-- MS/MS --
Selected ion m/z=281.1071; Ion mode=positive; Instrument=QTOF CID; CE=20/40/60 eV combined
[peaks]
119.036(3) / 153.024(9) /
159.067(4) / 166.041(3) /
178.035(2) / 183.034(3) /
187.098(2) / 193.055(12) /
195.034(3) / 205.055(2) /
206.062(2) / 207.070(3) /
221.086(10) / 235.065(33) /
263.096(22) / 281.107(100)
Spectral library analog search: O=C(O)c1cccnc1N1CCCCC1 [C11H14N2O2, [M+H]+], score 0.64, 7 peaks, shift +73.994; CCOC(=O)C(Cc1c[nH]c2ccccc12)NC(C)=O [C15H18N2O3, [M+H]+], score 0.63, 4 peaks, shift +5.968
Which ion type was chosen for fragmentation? [M+H]+
Neutral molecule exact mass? 280.0994
Which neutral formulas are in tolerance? C13H22Cl2O2 (+0.5 ppm), C10H10F2N8 (+0.6 ppm), C12H16N4O2S (+1.5 ppm), C10H18FN2O4P (+3.6 ppm), C8H16N4O7 (-7.4 ppm); 28 CHNOPSFCl formulas within 10 ppm
Formula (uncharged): C12H16N4O2S
Which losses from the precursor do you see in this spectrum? H2O (water) to 263.096
How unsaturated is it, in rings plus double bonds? 7
Structure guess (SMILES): CC1(O)CCCN(c2ncnc3c2NC(=O)CS3)C1
